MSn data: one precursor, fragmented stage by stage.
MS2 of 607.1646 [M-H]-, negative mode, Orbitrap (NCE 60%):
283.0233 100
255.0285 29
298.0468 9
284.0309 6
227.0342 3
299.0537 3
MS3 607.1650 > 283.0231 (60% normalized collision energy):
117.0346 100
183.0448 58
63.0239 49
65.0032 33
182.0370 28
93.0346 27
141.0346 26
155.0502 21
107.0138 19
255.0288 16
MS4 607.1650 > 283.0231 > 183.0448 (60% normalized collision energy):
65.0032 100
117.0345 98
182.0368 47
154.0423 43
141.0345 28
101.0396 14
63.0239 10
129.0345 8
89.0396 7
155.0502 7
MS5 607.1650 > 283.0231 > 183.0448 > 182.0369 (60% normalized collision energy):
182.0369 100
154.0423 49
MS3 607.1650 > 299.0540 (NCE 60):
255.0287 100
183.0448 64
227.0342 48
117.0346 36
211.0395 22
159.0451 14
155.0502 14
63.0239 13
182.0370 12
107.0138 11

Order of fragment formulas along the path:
C28H31O15- -(C13H24O9)-> C15H7O6-
C28H31O15- -(C12H20O9)-> C16H11O6-
Q: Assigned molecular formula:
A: C28H32O15
Q: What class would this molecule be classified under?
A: Flavonoid glycosides
Q: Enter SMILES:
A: C1(O)C(Oc2cc(O)c3c(=O)c(OC4OC(CO)C(O)C(O)C4O)c(-c4ccc(OC)cc4)oc3c2)OC(C)C(O)C1O
Q: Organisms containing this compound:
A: Asplenium bulbiferum
